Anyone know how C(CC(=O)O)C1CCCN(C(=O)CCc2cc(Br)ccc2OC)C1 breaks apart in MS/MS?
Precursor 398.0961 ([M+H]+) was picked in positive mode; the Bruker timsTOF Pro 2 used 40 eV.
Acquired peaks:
strong (>30%): 96.0814 140.1077 158.1184 198.9759
medium (5-30%): 168.9651 212.9915
weak (<5%): 92.0623 95.0858 170.9816 197.9692
